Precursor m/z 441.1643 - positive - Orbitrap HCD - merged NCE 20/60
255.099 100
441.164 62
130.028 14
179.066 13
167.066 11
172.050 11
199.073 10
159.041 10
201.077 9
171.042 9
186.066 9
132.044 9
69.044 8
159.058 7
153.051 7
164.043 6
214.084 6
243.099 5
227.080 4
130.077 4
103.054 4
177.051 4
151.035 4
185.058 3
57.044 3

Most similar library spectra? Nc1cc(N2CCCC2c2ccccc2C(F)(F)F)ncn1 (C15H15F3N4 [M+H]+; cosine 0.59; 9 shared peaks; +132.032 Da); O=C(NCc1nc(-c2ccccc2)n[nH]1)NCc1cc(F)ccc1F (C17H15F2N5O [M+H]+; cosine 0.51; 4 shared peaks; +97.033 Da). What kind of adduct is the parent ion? [M+H]+. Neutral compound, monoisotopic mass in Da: 440.1572. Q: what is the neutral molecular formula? C22H19F3N6O. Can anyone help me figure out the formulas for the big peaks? 255.099 C12H11N6O+, 199.073 C11H10F3+, 179.066 C11H9F2+, 167.066 C10H9F2+, 130.028 C8H4NO+. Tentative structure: Cn1c(-c2n[nH]c(=O)c3ccccc23)nnc1N1CCC(c2ccc(C(F)(F)F)cc2)C1.
